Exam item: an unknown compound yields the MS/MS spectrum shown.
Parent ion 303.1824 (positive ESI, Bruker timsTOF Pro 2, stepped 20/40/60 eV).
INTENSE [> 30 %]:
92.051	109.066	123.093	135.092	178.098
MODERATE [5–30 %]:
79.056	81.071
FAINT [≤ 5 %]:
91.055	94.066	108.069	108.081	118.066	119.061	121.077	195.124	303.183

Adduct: [M+H]+
Precursor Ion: C16H23N4O2+
Formula: C16H22N4O2
Smiles: Cc1ccc(C(C)NC(=O)NCc2cccnc2N(C)C)o1
Name: 1-{[2-(dimethylamino)pyridin-3-yl]methyl}-3-[1-(5-methylfuran-2-yl)ethyl]urea
